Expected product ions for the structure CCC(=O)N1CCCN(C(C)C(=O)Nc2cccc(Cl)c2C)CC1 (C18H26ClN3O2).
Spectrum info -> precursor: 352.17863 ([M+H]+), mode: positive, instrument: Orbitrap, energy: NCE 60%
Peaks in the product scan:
56.04923/0.24
58.06487/0.43
70.06479/0.33
84.08041/1.00
114.09096/0.20
126.09095/0.93
127.12260/0.40
140.10663/0.22
